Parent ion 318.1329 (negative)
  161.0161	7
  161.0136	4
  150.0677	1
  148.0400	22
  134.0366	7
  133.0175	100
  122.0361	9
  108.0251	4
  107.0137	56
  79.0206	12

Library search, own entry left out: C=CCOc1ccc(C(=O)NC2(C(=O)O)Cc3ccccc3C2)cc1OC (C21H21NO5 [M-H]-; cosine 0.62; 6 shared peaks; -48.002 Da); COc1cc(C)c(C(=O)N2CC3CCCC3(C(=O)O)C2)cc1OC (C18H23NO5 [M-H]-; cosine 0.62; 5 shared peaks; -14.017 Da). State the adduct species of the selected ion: [M-H]-. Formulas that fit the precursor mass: C15H20F3NO3 (+2.0 ppm), C13H17N7O3 (+2.8 ppm), C11H19F2N7S (+3.5 ppm), C12H21N3O7 (+7.0 ppm), C15H26ClNO2S (+9.1 ppm); 39 CHNOPSFCl formulas within 10 ppm. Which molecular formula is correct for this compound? C15H20F3NO3. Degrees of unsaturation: 5. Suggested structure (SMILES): COc1cc(C(C)NC(=O)CC(F)(F)F)ccc1OC(C)C. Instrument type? Bruker timsTOF Pro 2. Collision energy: 60 eV. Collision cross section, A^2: 176.3.
